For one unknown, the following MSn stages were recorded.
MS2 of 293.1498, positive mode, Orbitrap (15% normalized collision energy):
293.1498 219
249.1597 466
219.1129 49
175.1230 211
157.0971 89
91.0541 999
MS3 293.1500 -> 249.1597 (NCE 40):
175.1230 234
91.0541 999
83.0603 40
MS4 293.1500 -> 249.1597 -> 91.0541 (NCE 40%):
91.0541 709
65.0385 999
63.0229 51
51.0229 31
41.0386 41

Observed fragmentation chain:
C15H21N2O4+ -(CO2)-> C14H21N2O2+ -(C7H14N2O2)-> C7H7+
- Ionized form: [M+H]+
- Provide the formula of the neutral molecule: C15H20N2O4
- Candidate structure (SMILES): CCOC(=O)C1CNCCN1C(=O)OCc1ccccc1
- Name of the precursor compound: 1-Benzyl 2-ethyl piperazine-1,2-dicarboxylate
